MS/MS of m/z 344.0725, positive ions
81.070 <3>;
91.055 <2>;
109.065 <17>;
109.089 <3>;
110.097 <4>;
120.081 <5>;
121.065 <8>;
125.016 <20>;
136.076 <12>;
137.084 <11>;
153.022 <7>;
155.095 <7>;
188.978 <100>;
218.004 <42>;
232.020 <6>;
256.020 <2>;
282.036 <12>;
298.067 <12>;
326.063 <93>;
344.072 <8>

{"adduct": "[M+H]+", "formula": "C15H18ClNO4S", "fragments": "326.063 C15H17ClNO3S+, 218.004 C8H9ClNO2S+, 188.978 C7H6ClO2S+, 125.016 C7H6Cl+, 109.065 C7H9O+", "smiles": "C1(C2CC2)CN(S(=O)(=O)c2ccc(Cl)c(C)c2)CC1C(=O)O", "instrument": "Bruker timsTOF Pro 2", "collision_energy": "20 eV", "ccs": "174.9"}
